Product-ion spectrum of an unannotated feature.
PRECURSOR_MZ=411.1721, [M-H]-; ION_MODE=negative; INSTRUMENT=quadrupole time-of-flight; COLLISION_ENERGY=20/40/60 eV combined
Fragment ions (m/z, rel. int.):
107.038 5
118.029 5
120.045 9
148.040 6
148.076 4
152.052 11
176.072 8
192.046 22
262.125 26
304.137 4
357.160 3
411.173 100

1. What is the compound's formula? C23H25FN2O4
2. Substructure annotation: amide, lactam, benzene ring, aryl fluoride
3. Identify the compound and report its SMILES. CC(NC(=O)CN1C(=O)CCOc2ccccc21)c1ccc(OCC2CC2)c(F)c1
